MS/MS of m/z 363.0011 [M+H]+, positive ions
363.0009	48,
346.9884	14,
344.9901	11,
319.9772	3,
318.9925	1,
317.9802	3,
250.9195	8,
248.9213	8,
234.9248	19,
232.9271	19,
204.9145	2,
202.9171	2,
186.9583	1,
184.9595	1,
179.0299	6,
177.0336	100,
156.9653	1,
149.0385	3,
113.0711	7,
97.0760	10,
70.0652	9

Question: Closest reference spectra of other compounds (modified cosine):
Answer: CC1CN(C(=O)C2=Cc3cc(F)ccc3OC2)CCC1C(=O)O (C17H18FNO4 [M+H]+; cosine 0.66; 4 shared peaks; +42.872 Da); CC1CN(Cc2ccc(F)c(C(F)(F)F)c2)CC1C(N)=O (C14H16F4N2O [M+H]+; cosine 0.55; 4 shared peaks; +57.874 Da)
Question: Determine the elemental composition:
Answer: C12H15BrN2O4S
Question: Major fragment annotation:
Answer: 344.9901 C12H14BrN2O3S+; 232.9271 C7H6BrO2S+; 177.0336 C5H9N2O3S+
Question: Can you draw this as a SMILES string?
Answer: COc1ccc(Br)cc1S(=O)(=O)NC1CCCNC1=O
Question: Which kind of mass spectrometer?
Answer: Bruker timsTOF Pro 2
Question: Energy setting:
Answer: 20 eV
Question: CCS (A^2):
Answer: 170.3
